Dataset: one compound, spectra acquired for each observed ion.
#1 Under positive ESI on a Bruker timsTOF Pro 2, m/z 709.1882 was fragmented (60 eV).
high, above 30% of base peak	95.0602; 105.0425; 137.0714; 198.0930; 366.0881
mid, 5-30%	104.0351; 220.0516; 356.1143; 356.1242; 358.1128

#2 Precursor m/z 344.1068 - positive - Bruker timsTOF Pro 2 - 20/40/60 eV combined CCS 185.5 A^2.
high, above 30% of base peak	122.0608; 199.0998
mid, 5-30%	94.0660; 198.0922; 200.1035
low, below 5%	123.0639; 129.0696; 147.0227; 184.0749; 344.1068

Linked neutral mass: 343.0995 from 709.1882 as [2M+Na]+; 343.0995 from 344.1068 as [M+H]+
{"formula": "C17H17N3O3S", "fragments": "from the [M+H]+ precursor, 199.0998 C13H13NO+, 198.0922 C13H12NO+, 122.0608 C7H8NO+, 94.0660 C6H8N+", "smiles": "CN(c1ccc(Oc2ccccc2)cc1)S(=O)(=O)c1cn(C)cn1"}
